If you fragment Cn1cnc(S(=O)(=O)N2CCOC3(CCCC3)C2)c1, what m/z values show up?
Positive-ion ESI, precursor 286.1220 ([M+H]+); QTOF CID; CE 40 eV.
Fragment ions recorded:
77.039 | 2 C6H5+; 79.055 | 14 C6H7+; 81.045 | 12 C4H5N2+; 81.070 | 26 C6H9+;
83.061 | 7 C4H7N2+; 97.041 | 3; 101.018 | 4 C3H5N2S+; 110.097 | 28 C7H12N+;
140.108 | 4 C8H14NO+; 141.116 | 4 C8H15NO+; 145.008 | 100 C4H5N2O2S+; 147.003 | 7;
163.018 | 10; 188.049 | 5 C6H10N3O2S+; 206.060 | 6 C6H12N3O3S+
CCS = 165.7
